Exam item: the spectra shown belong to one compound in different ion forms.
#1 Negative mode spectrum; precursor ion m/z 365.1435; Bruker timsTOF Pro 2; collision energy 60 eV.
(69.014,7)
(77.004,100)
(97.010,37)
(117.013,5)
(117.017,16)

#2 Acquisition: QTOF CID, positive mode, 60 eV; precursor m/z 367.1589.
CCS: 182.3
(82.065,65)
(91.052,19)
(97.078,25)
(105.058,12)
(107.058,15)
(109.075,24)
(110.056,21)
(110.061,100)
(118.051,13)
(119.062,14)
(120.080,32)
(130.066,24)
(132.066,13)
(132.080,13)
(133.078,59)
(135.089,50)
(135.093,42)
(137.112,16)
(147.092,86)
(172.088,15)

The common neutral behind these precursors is 366.1508 from 365.1435 as [M-H]-, 366.1516 from 367.1589 as [M+H]+.
formula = C17H20F2N4O3
fragments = from the [M+H]+ precursor, 110.061 C6H8NO+; 97.078 C5H9N2+
smiles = c1(C2C(CNC(=O)c3ccc(C(F)F)o3)CC(=O)N2C)cnn(C)c1C
